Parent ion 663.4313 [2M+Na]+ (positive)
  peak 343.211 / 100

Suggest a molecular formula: C17H28N4O2
For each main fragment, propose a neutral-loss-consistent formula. 343.211 C17H28N4NaO2+
Which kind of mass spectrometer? Bruker timsTOF Pro 2
CE: 20 eV
Collision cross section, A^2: 248.7
